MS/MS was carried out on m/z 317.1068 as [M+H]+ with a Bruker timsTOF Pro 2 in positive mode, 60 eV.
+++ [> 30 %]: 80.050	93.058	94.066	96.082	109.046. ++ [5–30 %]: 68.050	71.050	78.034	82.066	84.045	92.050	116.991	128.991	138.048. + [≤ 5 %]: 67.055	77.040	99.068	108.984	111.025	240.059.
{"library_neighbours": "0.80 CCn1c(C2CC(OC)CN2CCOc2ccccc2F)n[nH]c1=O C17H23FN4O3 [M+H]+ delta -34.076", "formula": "C14H18ClFN2O3", "precursor_ion": "C14H19ClFN2O3+", "smiles": "COC1CC(C(N)=O)N(CCOc2ccc(F)cc2Cl)C1"}
